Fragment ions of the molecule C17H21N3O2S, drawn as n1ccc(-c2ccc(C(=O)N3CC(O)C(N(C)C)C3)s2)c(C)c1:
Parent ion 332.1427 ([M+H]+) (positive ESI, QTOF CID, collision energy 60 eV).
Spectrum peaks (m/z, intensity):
mz,intensity,formula
77.039,5,C6H5+
103.055,23,
116.050,3,
117.058,16,
128.050,5,
129.057,3,
130.066,96,
141.058,3,
147.027,10,
172.022,6,C10H6NS+
173.030,34,C10H7NS+
202.033,100,C11H8NOS+
